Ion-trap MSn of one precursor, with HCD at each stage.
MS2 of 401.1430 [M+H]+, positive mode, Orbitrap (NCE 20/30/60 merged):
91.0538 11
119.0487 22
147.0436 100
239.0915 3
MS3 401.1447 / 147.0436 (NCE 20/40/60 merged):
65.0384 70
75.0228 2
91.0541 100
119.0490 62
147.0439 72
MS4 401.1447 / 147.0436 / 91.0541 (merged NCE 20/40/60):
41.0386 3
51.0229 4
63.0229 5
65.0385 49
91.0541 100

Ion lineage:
C18H25O10+, minus C9H18O8 gives C9H7O2+, minus C2O2 gives C7H7+
1. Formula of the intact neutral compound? C18H24O10
2. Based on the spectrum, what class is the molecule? Lipids and lipid-like molecules / Glycerolipids
3. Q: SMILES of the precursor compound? O=C(C=Cc1ccc(O)cc1)OCC(O)COC1OC(CO)C(O)C(O)C1O
4. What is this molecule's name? Regaloside A
